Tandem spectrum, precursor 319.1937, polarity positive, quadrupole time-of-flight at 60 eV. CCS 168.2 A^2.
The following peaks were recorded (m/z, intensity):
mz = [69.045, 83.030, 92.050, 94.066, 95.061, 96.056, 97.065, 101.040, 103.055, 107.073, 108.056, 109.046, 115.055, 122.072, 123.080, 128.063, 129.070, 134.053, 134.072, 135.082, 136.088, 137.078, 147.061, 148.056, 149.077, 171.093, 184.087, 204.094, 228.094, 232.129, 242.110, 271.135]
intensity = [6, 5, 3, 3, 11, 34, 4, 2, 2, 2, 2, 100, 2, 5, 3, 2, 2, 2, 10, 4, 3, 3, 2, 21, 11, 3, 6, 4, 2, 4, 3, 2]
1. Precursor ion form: [M+H]+
2. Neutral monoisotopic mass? 318.1856
3. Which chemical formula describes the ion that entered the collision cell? C17H24FN4O+
4. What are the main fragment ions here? 149.077 C10H10F+; 148.056 C9H7FN+; 109.046 C7H6F+
5. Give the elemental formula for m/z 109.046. C7H6F+
6. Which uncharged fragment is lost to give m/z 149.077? C7H14N4O
7. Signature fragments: 109.046 = fluorobenzyl
8. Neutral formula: C17H23FN4O
9. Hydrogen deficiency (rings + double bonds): 8
10. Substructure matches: methoxy, secondary amine, benzene ring, aryl fluoride
11. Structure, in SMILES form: COCc1nc2n(n1)CC(NCC(C)c1ccc(F)cc1)CC2
